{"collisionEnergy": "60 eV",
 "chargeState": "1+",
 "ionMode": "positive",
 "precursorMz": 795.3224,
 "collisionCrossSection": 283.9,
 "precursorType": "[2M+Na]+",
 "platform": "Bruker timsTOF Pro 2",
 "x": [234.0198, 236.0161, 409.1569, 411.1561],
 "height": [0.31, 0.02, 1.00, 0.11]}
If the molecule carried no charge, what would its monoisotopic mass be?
386.1664
Which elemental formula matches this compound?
C21H26N2O3S
Deduce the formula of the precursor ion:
C42H52N4NaO6S2+
Interpreted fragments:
234.0198 C9H9NNaO3S+
Write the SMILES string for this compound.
c1(C2CC(C)N(C(=O)NCc3ccccc3S(C)(=O)=O)C2)ccc(C)cc1
